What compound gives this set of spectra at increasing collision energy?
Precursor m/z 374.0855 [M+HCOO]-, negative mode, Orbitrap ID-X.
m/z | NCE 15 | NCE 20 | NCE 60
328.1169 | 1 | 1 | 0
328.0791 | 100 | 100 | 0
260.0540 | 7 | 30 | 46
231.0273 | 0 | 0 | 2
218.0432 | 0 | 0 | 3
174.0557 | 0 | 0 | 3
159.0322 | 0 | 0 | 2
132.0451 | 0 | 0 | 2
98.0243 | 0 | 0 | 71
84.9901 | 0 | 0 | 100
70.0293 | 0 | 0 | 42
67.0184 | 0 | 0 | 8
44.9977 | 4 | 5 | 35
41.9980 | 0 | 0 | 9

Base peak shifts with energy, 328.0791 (C15H13F3NO4-) first, then 84.9901 (CF3O-) at the top of the ramp.
FORMULA: C15H14F3NO4
SMILES: OC(C)(CNC(=O)c1ccc(OC(F)(F)F)cc1)c1ccco1
